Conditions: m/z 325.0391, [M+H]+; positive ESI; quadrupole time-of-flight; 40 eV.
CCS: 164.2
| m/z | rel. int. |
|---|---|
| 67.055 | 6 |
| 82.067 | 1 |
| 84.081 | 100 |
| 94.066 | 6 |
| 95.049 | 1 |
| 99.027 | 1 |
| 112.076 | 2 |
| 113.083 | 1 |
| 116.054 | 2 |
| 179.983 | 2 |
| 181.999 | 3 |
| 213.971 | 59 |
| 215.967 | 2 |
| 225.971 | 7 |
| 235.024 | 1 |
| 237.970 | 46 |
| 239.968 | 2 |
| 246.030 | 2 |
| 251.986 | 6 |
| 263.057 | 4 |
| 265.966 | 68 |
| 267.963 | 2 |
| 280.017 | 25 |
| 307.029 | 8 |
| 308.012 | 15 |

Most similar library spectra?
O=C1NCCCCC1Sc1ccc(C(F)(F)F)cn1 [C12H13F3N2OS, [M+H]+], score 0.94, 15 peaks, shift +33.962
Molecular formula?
C12H12ClF3N2OS
What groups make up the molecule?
lactam, thioether, pyridine, trifluoromethyl, aryl chloride
Propose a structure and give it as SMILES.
O=C1NCCCCC1Sc1ncc(C(F)(F)F)cc1Cl
